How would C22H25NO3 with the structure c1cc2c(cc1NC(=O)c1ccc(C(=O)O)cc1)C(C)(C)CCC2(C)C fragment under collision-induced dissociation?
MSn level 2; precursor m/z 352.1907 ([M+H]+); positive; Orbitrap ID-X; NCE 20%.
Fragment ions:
[
mz=352.1905 int=100 "C22H26NO3+"
mz=282.1125 int=21 "C17H16NO3+"
mz=296.1282 int=16 "C18H18NO3+"
mz=268.0965 int=10 "C16H14NO3+"
mz=242.0810 int=8 "C14H12NO3+"
mz=111.1167 int=8 "C8H15+"
mz=149.0235 int=6 "C8H5O3+"
mz=69.0697 int=3 "C5H9+"
]
